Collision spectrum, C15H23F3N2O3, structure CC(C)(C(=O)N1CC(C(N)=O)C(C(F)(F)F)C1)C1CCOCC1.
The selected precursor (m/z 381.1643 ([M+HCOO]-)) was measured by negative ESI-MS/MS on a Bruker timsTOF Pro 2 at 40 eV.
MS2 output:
peak 92.0148 / 25, peak 112.0206 / 20 C5H3FNO-, peak 122.0247 / 5 C6H4NO2-, peak 125.0277 / 3, peak 132.0272 / 2, peak 170.1186 / 100 C9H16NO2-
peak 247.1456 / 3 C14H19N2O2-, peak 275.1402 / 52 C15H19N2O3-, peak 295.1463 / 9 C15H20FN2O3-
Collision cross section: 177.6
